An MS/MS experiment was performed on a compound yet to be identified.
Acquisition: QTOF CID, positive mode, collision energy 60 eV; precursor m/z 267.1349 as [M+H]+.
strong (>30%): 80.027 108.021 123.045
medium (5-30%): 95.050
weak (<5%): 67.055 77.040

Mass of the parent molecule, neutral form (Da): 266.1267
Parent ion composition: C13H19N2O4+
Dominant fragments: 123.045 C7H7O2+, 108.021 C6H4O2+, 95.050 C6H7O+, 80.027 C5H4O+
Provide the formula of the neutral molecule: C13H18N2O4
What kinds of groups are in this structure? amide; alcohol; piperidine; furan
Annotation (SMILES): O=C(c1ccoc1CC)N1CCCC(O)(C(N)=O)C1
